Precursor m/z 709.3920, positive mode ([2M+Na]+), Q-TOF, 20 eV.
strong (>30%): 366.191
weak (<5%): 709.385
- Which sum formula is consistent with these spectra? C18H25N5O2
